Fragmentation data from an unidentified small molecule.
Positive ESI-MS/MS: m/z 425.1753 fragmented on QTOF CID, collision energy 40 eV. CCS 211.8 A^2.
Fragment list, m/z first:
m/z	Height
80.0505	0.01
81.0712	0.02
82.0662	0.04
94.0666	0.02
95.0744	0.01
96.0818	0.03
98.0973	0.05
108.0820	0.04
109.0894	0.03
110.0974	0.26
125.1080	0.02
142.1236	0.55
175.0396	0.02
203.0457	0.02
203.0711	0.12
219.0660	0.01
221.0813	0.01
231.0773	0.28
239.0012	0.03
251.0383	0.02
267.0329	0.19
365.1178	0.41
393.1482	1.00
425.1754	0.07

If [M+H]+ is correct, the neutral compound is 425.1753 - 1.0073 = 424.1680 Da.
Candidates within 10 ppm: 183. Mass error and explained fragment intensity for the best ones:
C21H30ClN2O3P -0.6 ppm, 93%
C22H30Cl2N2O2 -1.0 ppm, 83%
C20H28N2O6S +2.9 ppm, 100%
The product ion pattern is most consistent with C20H28N2O6S (mass error +2.9 ppm, RDBE 8).
The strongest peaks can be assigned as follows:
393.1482 C19H25N2O5S+, loss of methanol (CH4O)
365.1178 C17H21N2O5S+, loss of C3H8O
267.0329 C12H11O5S+, loss of C8H18N2O
142.1236 C8H16NO+, loss of C12H13NO5S
110.0974 C7H12N+, loss of C13H17NO6S
Fragments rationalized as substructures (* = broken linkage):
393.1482 *CC1(CNS(=O)(=O)c2ccc3oc(C(=O)OCC)c(C)c3c2)CCNCC1
267.0329 *S(=O)(=O)c1ccc2oc(C(=O)OCC)c(C)c2c1
142.1236 *CC1(COC)CCNCC1
110.0974 *CC1(C*)CCNCC1
Verdict: CCOC(=O)c1oc2ccc(S(=O)(=O)NCC3(COC)CCNCC3)cc2c1C (formula C20H28N2O6S).
